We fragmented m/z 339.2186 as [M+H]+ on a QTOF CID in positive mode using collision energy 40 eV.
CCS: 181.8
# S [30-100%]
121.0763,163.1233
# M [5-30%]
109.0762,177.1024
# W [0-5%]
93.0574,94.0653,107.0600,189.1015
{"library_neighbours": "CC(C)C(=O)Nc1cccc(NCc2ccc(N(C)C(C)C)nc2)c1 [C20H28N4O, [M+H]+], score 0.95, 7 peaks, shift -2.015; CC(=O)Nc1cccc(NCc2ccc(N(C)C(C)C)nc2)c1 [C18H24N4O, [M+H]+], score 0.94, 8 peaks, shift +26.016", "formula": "C20H26N4O", "fragments": "177.1024 C10H13N2O+; 163.1233 C10H15N2+; 121.0763 C7H9N2+", "smiles": "CC(C)N(C)c1ccc(CNc2cccc(NC(=O)C3CC3)c2)cn1"}
